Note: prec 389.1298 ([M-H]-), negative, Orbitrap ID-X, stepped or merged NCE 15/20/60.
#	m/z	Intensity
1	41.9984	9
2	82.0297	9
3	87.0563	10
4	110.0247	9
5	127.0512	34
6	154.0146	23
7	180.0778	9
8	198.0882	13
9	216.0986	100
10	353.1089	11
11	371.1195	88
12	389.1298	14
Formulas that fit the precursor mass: C19H18N8S (-1.1 ppm), C12H21F3N4O7 (+2.2 ppm), C21H18F4N2O (+4.0 ppm), C14H22N4O9 (-4.1 ppm); 72 CHNOPSFCl formulas within 5 ppm. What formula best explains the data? C14H22N4O9. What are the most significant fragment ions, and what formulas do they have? 371.1195 C14H19N4O8-; 353.1089 C14H17N4O7-; 216.0986 C8H14N3O4-; 198.0882 C8H12N3O3-; 154.0146 C6H4NO4-; 127.0512 C5H7N2O2-; 87.0563 C3H7N2O-; 41.9984 CNO-. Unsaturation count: 6. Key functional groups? carboxylic acid, amide, primary amine. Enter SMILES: CC(N)C(=O)NC(CCC(=O)O)C(=O)NC(CC(=O)O)C(=O)NCC(=O)O. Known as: Epitalon.
